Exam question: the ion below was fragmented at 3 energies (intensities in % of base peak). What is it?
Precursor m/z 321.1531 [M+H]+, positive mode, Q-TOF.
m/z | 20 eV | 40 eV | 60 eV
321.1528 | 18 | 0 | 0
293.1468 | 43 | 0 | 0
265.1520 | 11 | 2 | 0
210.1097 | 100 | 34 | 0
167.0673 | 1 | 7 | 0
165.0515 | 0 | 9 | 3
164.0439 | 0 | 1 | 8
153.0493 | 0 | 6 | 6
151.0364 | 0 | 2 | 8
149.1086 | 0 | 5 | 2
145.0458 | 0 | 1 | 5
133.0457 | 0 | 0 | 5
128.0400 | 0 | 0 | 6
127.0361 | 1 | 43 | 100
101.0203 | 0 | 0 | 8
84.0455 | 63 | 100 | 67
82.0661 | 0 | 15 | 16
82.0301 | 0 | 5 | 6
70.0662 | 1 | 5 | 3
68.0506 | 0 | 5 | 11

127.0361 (C7H5F2+) becomes the base peak at high energy, while 210.1097 (C12H14F2N+) holds that role at low energy.
1. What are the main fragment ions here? 210.1097 C12H14F2N+, 127.0361 C7H5F2+, 84.0455 C4H6NO+, 82.0661 C5H8N+, 68.0506 C4H6N+
2. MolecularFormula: C16H18F2N4O
3. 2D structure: Cn1cc(C(=O)N2CCC(Cc3ccc(F)c(F)c3)CC2)nn1
